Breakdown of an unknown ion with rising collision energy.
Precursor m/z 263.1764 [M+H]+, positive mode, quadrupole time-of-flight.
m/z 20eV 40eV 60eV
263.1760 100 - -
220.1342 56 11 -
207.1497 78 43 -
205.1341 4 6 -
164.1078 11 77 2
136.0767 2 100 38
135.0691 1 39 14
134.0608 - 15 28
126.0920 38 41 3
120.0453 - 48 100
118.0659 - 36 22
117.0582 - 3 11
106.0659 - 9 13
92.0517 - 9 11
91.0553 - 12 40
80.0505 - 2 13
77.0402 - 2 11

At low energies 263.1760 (C15H23N2O2+) dominates the spectrum; 120.0453 (C7H6NO+) does so at high energies.
FORMULA: C15H22N2O2
SMILES: O(CC)c1ccccc1N1CCN(C(=O)CC)CC1
